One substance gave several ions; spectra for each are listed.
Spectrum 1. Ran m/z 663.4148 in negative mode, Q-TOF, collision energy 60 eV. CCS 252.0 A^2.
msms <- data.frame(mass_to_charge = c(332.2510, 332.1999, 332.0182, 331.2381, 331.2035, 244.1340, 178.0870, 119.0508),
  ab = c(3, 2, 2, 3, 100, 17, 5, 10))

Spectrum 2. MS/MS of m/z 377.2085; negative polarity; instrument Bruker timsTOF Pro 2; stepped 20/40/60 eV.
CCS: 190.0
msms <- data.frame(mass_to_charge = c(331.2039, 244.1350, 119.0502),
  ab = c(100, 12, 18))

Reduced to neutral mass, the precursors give 332.2110 from 663.4148 as [2M-H]-, 332.2103 from 377.2085 as [M+HCOO]-.
Q: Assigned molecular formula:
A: C19H28N2O3
Q: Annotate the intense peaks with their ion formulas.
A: from the [2M-H]- precursor, 331.2035 C19H27N2O3-, 244.1340 C15H18NO2-, 178.0870 C10H12NO2-, 119.0508 C8H7O-
Q: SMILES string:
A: CC(NC(=O)CC1(N2CCOCC2)CCCC1)c1cccc(O)c1
Q: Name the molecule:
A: N-[(1R)-1-(3-hydroxyphenyl)ethyl]-2-[1-(morpholin-4-yl)cyclopentyl]acetamide
